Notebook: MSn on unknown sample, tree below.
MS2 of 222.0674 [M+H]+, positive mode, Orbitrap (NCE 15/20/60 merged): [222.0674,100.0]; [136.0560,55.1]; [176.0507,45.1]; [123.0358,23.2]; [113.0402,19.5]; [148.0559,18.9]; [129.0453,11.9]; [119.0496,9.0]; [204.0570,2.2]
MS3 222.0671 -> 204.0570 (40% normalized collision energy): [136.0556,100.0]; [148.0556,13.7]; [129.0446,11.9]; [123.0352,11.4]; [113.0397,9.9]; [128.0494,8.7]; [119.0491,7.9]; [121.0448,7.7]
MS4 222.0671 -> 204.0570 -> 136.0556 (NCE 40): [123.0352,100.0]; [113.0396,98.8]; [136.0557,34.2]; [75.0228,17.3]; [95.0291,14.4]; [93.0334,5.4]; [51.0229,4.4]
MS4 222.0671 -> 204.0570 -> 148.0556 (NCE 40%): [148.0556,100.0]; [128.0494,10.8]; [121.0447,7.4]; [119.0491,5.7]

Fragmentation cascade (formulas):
C10H9FN3O2+ -(H2O)-> C10H7FN3O+ -(CN2O)-> C9H7FN+
FORMULA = C10H8FN3O2
SMILES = Cc1c(C(=O)O)nnn1-c1ccc(F)cc1
